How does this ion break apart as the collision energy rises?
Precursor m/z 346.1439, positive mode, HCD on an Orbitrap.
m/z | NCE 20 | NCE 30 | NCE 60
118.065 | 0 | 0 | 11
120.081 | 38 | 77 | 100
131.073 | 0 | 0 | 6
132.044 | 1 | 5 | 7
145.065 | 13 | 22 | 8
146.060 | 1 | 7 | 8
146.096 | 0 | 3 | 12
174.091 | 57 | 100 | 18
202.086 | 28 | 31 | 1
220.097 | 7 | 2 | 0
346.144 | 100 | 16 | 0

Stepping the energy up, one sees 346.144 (C22H20NO3+) lose its lead to 120.081 (C8H10N+).
What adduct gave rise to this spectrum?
[M+H]+
Deduce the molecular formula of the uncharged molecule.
C22H19NO3
What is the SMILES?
Cc1ccc(N2CC(C(=O)Oc3cccc4ccccc34)CC2=O)cc1
Which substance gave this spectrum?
naphthalen-1-yl 1-(4-methylphenyl)-5-oxopyrrolidine-3-carboxylate
